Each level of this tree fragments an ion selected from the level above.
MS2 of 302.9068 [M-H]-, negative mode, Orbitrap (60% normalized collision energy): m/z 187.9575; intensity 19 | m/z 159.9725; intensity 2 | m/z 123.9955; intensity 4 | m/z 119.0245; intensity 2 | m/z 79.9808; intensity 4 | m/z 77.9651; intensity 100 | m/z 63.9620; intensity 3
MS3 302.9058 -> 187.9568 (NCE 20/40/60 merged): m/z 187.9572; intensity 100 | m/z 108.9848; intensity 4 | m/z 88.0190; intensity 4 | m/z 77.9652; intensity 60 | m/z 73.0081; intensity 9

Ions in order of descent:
C6H5Cl2N2O4S2- -(ClH2NO2S)-> C6H3ClNO2S-
{"formula": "C6H6Cl2N2O4S2", "smiles": "NS(=O)(=O)c1cc(Cl)c(Cl)c(S(N)(=O)=O)c1", "name": "dichlorphenamide"}
